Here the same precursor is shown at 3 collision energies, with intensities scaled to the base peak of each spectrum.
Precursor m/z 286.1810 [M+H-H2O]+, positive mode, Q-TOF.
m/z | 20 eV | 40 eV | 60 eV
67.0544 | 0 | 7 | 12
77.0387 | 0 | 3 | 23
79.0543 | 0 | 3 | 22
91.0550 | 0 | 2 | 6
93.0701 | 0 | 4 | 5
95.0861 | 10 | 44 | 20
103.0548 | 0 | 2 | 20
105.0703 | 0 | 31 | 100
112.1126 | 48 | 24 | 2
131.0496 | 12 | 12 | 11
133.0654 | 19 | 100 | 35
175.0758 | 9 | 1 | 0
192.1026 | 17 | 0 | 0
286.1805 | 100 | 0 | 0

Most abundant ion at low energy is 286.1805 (C18H24NO2+); at high energy it is 105.0703 (C8H9+).
formula: C18H25NO3
smiles: C1(CC(=O)NCC2(O)CCCCC2)CCOc2ccccc21
